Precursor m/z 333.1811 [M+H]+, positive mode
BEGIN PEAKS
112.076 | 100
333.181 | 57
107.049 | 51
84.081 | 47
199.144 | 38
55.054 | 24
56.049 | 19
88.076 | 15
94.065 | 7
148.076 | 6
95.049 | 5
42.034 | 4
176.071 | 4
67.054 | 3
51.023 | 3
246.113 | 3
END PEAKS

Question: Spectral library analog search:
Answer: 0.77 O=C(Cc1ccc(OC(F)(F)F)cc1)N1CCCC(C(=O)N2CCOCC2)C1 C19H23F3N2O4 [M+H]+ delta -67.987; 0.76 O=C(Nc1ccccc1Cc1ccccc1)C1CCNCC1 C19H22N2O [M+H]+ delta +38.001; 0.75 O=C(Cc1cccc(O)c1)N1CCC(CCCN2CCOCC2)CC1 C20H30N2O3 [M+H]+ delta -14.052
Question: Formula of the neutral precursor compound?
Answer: C18H24N2O4
Question: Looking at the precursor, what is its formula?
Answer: C18H25N2O4+
Question: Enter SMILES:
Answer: O=C(Cc1cccc(O)c1)N1CCC(C(=O)N2CCOCC2)CC1
Question: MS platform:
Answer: Orbitrap ID-X, MSn scans merged into one pseudo-MS2
Question: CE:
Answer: merged NCE 20/30/40/60
